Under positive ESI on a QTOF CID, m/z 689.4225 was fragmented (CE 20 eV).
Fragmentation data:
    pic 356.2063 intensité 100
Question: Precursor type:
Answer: [2M+Na]+
Question: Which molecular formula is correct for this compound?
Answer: C17H27N5O2
Question: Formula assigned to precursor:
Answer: C34H54N10NaO4+
